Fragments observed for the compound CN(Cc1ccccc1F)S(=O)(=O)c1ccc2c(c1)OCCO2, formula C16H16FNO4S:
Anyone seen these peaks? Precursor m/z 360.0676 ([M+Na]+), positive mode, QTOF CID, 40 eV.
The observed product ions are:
205.0820 8
183.0382 53
175.0860 48
105.0688 100 C8H9+
100.0780 39
77.0388 71 C6H5+
